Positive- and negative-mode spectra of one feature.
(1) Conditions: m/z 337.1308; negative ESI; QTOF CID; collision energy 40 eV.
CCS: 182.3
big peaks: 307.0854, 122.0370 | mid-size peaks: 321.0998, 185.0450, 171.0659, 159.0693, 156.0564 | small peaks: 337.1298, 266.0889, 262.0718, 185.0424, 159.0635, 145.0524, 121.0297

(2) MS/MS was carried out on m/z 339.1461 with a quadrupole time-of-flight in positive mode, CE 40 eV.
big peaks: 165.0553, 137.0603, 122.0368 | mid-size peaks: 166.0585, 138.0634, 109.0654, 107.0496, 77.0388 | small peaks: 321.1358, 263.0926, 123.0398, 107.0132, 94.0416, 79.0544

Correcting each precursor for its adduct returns 338.1381 from 337.1308 as [M-H]-, 338.1388 from 339.1461 as [M+H]+.
Formula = C18H18N4O3
Fragments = from the [M+H]+ precursor, 165.0553 C9H9O3+, 137.0603 C8H9O2+, 109.0654 C7H9O+, 107.0496 C7H7O+, 77.0388 C6H5+
Smiles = COc1cc(OC)cc(C(=O)Nc2ccccc2-c2nncn2C)c1
